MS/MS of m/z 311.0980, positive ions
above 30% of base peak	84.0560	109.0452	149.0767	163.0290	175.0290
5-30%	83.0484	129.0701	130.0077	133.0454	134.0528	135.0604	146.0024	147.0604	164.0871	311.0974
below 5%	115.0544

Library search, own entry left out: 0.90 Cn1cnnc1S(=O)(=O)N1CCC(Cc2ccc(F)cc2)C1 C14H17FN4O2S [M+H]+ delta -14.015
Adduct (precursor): [M+H]+
So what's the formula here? C13H15FN4O2S
Elemental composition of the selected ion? C13H16FN4O2S+
Which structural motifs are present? sulfonamide; benzene ring; pyrrolidine; aryl fluoride
Which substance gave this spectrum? 3-{[3-(3-fluorophenyl)pyrrolidin-1-yl]sulfonyl}-4-methyl-4H-1,2,4-triazole
Structure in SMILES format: Cn1cnnc1S(=O)(=O)N1CCC(c2cccc(F)c2)C1
Which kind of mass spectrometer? Bruker timsTOF Pro 2
CE: 40 eV
CCS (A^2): 159.0
